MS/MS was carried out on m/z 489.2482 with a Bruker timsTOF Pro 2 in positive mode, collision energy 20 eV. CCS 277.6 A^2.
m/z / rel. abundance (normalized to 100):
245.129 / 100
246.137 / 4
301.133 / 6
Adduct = [2M+H]+
Formula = C14H16N2O2
Fragments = 245.129 C14H17N2O2+
Rdbe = 8
